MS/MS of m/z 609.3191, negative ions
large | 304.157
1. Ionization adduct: [2M-H]-
2. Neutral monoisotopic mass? 305.1627
3. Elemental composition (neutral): C17H23NO4
4. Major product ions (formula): 304.157 C17H22NO4-
5. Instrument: Bruker timsTOF Pro 2
6. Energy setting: stepped 20/40/60 eV
7. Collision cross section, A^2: 242.4
